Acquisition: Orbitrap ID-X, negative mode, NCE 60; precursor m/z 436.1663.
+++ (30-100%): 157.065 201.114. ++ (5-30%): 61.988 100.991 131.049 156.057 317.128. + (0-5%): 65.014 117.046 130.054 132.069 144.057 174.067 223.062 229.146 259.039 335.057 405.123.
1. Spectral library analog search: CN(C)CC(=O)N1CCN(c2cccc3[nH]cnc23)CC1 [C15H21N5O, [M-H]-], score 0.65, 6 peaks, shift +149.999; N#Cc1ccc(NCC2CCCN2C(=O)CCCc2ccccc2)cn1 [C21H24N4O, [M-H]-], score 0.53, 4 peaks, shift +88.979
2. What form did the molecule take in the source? [M-H]-
3. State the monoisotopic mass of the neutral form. 437.1731
4. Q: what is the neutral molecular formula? C22H24ClN7O
5. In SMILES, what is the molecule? CNC(=O)c1ccccc1Nc1nc(Nc2ccc(N3CCNCC3)cc2)ncc1Cl
